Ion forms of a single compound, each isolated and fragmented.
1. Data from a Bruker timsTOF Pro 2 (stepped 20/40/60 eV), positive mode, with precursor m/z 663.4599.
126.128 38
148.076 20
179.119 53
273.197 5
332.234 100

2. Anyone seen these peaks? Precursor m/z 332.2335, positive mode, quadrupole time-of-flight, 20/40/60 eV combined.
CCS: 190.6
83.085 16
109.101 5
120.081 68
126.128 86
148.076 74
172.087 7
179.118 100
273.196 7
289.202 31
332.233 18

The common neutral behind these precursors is 331.2263 from 663.4599 as [2M+H]+; 331.2262 from 332.2335 as [M+H]+.
Molecular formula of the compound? C19H29N3O2
Determine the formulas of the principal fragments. from the [M+H]+ precursor, 179.118 C10H15N2O+; 148.076 C9H10NO+; 126.128 C8H16N+; 120.081 C8H10N+; 83.085 C6H11+
Candidate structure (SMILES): CNC(=O)c1ccc(CN(C)C(=O)C(N)CC2CCCCC2)cc1
